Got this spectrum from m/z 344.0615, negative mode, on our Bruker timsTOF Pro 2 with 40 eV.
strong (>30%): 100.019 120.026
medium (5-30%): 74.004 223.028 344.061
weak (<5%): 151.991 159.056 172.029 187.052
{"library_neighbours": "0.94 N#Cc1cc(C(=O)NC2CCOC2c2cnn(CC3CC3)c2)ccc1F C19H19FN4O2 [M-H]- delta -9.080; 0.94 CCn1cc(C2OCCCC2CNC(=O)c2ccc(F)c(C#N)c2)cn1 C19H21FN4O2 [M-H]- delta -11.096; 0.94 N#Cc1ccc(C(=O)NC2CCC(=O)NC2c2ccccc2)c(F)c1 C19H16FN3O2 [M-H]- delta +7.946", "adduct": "[M-H]-", "neutral_mass": "345.0680", "formula": "C17H13ClFN3O2", "precursor_ion": "C17H12ClFN3O2-", "groups": "amide; nitrile; benzene ring; aryl fluoride; aryl chloride", "name": "2-chloro-4-(3-cyano-4-fluorobenzamido)-N,N-dimethylbenzamide", "smiles": "c1cc(NC(=O)c2ccc(F)c(C#N)c2)cc(Cl)c1C(=O)N(C)C"}
